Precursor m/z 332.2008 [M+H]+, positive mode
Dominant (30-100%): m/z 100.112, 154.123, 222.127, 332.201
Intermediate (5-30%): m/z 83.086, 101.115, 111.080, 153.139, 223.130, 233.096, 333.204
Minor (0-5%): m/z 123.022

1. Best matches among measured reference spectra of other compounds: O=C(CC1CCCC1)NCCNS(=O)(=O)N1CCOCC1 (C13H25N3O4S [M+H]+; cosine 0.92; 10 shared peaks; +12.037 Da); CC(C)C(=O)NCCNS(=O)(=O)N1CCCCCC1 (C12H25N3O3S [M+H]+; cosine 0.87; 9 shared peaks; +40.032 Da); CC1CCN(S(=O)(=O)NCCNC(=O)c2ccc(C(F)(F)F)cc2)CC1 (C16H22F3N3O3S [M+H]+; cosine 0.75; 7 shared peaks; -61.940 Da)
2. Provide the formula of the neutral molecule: C15H29N3O3S
3. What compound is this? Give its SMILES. CC1CCCN(S(=O)(=O)NCCNC(=O)CC2CCCC2)C1
4. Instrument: Bruker timsTOF Pro 2
5. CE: stepped 20/40/60 eV
6. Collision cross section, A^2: 176.7
